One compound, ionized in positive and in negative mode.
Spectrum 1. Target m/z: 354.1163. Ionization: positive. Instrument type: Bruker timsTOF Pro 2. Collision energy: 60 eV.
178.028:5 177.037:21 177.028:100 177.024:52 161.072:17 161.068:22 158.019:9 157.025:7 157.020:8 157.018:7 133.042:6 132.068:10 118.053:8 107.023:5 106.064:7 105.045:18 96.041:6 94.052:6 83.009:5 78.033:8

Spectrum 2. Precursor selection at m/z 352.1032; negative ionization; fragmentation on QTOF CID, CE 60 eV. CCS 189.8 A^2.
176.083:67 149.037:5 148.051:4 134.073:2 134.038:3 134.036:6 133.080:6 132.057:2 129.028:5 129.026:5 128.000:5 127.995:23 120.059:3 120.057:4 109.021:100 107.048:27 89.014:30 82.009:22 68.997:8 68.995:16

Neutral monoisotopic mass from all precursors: 353.1090 from 354.1163 as [M+H]+, 353.1105 from 352.1032 as [M-H]-.
FORMULA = C15H14F3N5O2
FRAGMENTS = from the [M-H]- precursor, 176.083 C9H10N3O-, 134.036 C6H4N3O-, 129.026 C5H3F2N2-, 89.014 C5HN2-, 68.995 CF3-
SMILES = O=C(Nc1ccc(N2CCCC2=O)cn1)c1cnn(CC(F)(F)F)c1
